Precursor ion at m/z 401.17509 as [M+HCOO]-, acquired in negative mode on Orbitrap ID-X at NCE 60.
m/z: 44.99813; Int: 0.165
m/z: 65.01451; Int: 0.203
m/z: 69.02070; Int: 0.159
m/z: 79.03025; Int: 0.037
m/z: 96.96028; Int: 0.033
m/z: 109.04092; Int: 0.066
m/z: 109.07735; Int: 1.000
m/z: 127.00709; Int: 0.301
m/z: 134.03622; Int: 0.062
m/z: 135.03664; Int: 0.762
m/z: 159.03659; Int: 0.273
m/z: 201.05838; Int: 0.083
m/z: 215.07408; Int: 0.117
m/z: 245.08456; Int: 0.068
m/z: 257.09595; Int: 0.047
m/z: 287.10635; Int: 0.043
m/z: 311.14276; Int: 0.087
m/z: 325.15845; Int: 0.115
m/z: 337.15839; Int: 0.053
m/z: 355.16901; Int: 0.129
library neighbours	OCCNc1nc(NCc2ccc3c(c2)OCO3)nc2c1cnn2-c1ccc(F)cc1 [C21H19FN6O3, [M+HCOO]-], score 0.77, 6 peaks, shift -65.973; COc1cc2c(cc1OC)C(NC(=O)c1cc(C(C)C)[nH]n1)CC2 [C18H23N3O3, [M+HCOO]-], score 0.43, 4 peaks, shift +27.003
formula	C18H21FN6O
fragments	355.16901 C18H20FN6O-, 337.15839 C18H18FN6-, 325.15845 C17H18FN6-, 311.14276 C16H16FN6-, 287.10635 C13H12FN6O-, 257.09595 C12H10FN6-, 215.07408 C11H8FN4-
neutral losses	CH2O2 (formic acid from the adduct) to 355.16901
smiles	OCCNc1nc(NC2CCCC2)nc2c1cnn2-c1ccc(F)cc1
